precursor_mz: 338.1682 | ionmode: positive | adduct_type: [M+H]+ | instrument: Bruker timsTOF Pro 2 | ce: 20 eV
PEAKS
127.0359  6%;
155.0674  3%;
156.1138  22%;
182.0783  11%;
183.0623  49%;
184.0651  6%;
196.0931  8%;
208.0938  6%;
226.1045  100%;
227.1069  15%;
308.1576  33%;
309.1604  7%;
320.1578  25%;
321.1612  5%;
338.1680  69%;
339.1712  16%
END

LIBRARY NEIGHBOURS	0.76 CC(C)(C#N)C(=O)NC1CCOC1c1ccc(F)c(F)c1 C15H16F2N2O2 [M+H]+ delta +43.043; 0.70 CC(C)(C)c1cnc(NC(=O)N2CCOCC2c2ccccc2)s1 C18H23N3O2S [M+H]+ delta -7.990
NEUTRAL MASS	337.1602
CANDIDATE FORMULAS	C17H21F2N3O2 (+2.2 ppm), C16H26ClF2NO2 (-3.2 ppm), C14H28ClN3O2S (+5.5 ppm); 36 CHNOPSFCl formulas within 10 ppm
FORMULA	C17H21F2N3O2
PRECURSOR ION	C17H22F2N3O2+
FRAGMENTS	320.1578 C17H20F2N3O+, 308.1576 C16H20F2N3O+, 226.1045 C12H14F2NO+, 183.0623 C10H9F2O+, 156.1138 C7H14N3O+
NEUTRAL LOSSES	H2O (water) to 320.1578; CH2O (formaldehyde) to 308.1576
RDBE	8
SMILES	CC(NC1CCOC1c1ccc(F)c(F)c1)C(=O)N(C)CCC#N
